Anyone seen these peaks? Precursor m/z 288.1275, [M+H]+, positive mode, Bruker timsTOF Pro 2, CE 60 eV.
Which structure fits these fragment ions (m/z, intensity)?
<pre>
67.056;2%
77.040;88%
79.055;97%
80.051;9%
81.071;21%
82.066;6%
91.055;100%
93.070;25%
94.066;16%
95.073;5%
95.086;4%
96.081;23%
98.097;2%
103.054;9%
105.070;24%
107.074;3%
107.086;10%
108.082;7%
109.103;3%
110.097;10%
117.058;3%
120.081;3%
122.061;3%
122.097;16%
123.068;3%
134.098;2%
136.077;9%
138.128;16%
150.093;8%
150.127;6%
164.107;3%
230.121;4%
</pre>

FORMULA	C13H21NO4S
SMILES	C1OCC1(C)C(=O)N1CCCC2(CCS(=O)(=O)C2)C1
